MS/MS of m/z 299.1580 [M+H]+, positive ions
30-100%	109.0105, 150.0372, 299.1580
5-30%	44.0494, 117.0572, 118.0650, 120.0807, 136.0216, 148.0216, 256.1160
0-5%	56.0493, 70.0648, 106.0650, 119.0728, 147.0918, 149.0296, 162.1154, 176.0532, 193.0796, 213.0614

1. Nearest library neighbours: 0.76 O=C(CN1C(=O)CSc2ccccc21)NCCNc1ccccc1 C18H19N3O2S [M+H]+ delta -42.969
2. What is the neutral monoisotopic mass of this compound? 298.1504
3. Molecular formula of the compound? C18H22N2S
4. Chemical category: Piperazines
5. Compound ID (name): Vortioxetine
6. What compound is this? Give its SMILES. N1CCN(c2ccccc2Sc2ccc(C)cc2C)CC1
7. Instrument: Orbitrap ID-X
8. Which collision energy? merged NCE 20/45/60
